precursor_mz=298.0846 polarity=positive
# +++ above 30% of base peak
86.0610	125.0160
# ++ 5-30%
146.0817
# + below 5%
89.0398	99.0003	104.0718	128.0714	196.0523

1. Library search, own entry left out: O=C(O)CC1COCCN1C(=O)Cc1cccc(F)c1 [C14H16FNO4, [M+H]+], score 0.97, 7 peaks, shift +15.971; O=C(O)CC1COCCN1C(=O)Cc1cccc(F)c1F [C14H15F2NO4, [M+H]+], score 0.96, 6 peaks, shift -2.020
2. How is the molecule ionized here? [M+H]+
3. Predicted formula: C14H16ClNO4
4. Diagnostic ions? 125.0160 = chlorobenzyl
5. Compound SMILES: O=C(O)CC1COCCN1C(=O)Cc1ccc(Cl)cc1
6. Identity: 2-{4-[2-(4-chlorophenyl)acetyl]morpholin-3-yl}acetic acid
7. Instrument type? Bruker timsTOF Pro 2
8. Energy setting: 40 eV
9. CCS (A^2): 165.5
